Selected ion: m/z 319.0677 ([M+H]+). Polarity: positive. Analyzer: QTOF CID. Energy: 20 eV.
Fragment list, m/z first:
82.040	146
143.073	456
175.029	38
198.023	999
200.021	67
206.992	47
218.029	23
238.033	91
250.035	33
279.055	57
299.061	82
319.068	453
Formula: C11H12F2N4O3S
Smiles: CN(Cc1nnc[nH]1)S(=O)(=O)c1ccccc1OC(F)F
